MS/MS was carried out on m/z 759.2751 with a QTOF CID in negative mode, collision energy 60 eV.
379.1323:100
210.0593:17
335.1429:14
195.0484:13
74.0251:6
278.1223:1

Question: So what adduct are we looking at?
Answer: [2M-H]-
Question: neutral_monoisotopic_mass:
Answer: 380.1406
Question: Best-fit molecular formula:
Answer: C18H24N2O5S
Question: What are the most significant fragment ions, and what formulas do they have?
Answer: 210.0593 C10H12NO2S-, 195.0484 C10H11O2S-, 74.0251 C2H4NO2-
Question: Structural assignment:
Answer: O=C(O)CNC(=O)C1CCN(S(=O)(=O)c2ccc3c(c2)CCCC3)CC1
